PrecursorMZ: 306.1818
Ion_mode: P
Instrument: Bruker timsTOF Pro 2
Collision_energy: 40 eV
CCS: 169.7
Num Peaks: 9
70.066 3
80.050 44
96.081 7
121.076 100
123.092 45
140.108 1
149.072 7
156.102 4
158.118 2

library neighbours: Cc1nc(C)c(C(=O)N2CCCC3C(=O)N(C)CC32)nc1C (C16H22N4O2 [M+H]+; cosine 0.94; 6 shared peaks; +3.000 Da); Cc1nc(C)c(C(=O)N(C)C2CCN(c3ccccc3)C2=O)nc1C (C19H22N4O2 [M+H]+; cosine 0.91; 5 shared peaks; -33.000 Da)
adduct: [M+H]+
formula: C16H23N3O3
precursor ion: C16H24N3O3+
rdbe: 7
smiles: Cc1nc(C)c(C(=O)N2CCCC(CCC(=O)O)C2)nc1C
